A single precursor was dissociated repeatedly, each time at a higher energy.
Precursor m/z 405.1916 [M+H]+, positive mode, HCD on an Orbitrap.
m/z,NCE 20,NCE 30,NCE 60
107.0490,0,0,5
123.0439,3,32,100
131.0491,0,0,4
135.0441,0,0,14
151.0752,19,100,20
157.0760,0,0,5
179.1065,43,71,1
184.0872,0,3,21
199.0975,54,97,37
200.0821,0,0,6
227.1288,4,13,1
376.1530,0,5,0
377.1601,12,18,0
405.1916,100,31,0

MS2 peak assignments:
377.1601 C21H21N4O3+; 199.0975 C11H11N4+; 179.1065 C11H15O2+; 151.0752 C9H11O2+; 135.0441 C8H7O2+
Suggest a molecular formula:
C23H24N4O3
Top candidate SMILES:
CCOc1ccc(Cc2nc(-c3cccc(-c4ccnn4C)c3)no2)cc1OCC
Identify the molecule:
5-[(3,4-DIETHOXYPHENYL)METHYL]-3-[3-(1-METHYL-1H-PYRAZOL-5-YL)PHENYL]-1,2,4-OXADIAZOLE
